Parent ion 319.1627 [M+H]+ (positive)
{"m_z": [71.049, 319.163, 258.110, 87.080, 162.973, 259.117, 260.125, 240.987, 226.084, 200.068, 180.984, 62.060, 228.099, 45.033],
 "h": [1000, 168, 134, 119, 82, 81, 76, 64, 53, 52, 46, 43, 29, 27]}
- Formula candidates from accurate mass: C15H21F3N2O2 (-0.3 ppm), C16H25F2O2P (-1.9 ppm), C8H21F3N8S (-2.4 ppm), C11H23N6O3P (-4.7 ppm); 17 CHNOPSFCl formulas within 5 ppm
- Best-fit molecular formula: C15H21F3N2O2
- Molecule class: Benzene and substituted derivatives / Trifluoromethylbenzenes
- What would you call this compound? fluvoxamine
- Please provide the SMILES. COCCCCC(=NOCCN)c1ccc(C(F)(F)F)cc1
- Which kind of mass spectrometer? Orbitrap ID-X
- Which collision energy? NCE 15%
